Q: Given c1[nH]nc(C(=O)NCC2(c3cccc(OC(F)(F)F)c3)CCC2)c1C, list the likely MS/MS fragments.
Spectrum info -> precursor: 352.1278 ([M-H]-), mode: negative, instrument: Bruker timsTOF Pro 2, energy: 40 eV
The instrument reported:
m/z (Th);RelativeIntensity;Annotation
81.046;8;C4H5N2-
81.054;3;
84.991;100;CF3O-
130.069;16;
136.051;10;C6H6N3O-
136.058;2;
238.100;9;
324.097;9;C15H13F3N3O2-
Ion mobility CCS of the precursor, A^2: 189.9
